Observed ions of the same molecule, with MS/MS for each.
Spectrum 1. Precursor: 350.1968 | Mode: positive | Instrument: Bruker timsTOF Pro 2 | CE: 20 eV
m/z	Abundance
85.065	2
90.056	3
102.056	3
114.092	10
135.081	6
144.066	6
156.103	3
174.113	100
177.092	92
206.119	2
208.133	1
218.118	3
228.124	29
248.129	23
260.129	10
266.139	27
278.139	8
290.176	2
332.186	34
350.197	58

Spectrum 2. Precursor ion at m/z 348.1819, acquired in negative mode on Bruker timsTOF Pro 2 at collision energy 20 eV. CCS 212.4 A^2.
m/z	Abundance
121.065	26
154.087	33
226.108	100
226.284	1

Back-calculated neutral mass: 349.1895 from 350.1968 as [M+H]+, 349.1892 from 348.1819 as [M-H]-.
FORMULA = C19H27NO5
FRAGMENTS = from the [M-H]- precursor, 226.108 C11H16NO4-; 154.087 C8H12NO2-; 121.065 C8H9O-
SMILES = Cc1cccc(OCCC(=O)N(CCC(=O)O)C2CCOCC2)c1C
